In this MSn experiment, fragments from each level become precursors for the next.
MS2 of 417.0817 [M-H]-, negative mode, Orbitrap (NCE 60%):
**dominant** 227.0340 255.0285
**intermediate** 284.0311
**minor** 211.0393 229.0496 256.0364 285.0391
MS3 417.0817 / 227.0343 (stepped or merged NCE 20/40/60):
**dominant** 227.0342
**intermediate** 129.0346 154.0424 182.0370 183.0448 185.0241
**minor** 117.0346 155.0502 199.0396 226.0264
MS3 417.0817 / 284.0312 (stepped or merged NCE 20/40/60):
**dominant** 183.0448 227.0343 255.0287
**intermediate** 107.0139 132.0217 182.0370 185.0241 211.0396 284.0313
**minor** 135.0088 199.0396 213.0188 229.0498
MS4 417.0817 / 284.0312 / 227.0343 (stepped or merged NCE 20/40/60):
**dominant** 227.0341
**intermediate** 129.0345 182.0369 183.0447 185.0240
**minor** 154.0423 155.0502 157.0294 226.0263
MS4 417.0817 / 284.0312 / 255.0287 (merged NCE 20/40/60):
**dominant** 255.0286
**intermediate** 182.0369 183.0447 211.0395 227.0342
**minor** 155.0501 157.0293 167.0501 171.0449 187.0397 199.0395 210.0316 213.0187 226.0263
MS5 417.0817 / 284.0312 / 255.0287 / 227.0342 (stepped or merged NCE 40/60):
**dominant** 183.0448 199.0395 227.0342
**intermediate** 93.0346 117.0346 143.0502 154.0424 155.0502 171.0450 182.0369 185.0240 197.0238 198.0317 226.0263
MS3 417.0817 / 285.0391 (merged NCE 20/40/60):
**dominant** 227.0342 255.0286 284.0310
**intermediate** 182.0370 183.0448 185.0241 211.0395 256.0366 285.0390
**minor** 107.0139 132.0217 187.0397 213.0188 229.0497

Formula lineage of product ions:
C20H17O10-, minus C5H9O4 gives C15H8O6-, minus CHO gives C14H7O5-, minus CO gives C13H7O4-
C20H17O10-, minus C5H8O4 gives C15H9O6-
1. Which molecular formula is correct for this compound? C20H18O10
2. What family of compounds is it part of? Flavonoid glycosides
3. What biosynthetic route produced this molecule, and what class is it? Shikimates and Phenylpropanoids; Flavonoids
4. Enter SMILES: O=c1c(OC2OCC(O)C(O)C2O)c(-c2ccc(O)cc2)oc2cc(O)cc(O)c12
5. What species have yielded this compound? Rosa gallica, Rosa chinensis
